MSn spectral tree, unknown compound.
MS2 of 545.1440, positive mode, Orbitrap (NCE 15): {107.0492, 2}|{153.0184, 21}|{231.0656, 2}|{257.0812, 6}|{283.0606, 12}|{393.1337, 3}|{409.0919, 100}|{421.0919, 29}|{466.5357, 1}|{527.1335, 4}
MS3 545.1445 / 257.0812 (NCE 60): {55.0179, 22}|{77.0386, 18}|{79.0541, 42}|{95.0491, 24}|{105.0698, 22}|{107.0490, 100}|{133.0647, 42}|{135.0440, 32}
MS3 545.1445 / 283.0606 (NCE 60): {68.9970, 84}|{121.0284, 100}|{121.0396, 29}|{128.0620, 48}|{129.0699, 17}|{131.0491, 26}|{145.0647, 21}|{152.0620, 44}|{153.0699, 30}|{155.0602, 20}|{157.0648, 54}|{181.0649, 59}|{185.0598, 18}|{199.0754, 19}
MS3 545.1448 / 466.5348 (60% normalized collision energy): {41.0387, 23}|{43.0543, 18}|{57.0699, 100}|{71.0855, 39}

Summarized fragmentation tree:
C30H25O10+, minus C15H12O6 gives C15H13O4+
C30H25O10+, minus C14H14O5 gives C16H11O5+
adduct: [M+H]+
formula: C30H24O10
class: Phenylpropanoids and polyketides > Flavonoids > Biflavonoids and polyflavonoids
smiles: O=C1c2c(O)cc(O)cc2OC(c2ccc(O)cc2)C1c1c(O)cc(O)c2c1OC(c1ccc(O)cc1)C(O)C2
